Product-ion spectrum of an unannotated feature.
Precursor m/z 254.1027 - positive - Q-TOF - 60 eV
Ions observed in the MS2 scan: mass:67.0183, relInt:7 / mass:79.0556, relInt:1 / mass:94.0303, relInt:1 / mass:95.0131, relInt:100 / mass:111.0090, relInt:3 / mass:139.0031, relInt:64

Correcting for [M+H]+, the parent compound comes out at 254.1027 - 1.0073 = 253.0954 Da.
For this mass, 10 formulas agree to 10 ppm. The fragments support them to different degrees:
C12H15NO5 +1.6 ppm, 100%
C10H17F2NO2S +2.4 ppm, 43%
C13H11N5O -3.7 ppm, 64%
C13H16FNOS +7.0 ppm, 42%
C10H12FN5O2 -8.2 ppm, 100%
Coverage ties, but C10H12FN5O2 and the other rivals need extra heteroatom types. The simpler C12H15NO5 is right (+1.6 ppm; RDBE 6).
Explaining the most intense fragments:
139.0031 C6H3O4+, loss of C6H13NO
95.0131 C5H3O2+, loss of C7H13NO3
67.0183 C4H3O+, loss of C8H13NO4
Note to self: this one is CC1CN(C(=O)c2ccc(C(=O)O)o2)C(C)CO1, C12H15NO5.
